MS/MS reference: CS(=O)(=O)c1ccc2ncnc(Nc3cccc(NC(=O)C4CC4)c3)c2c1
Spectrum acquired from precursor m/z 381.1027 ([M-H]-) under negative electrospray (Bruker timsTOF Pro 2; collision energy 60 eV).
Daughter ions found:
117.045:4 = C7H5N2-, 206.072:4, 233.084:100 = C14H9N4-, 243.076:4, 259.101:4, 261.077:19 = C15H9N4O-, 273.075:6, 273.120:3, 274.098:3 = C17H12N3O-, 299.093:3, 301.105:5, 301.111:14.
Ion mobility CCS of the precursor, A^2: 202.2
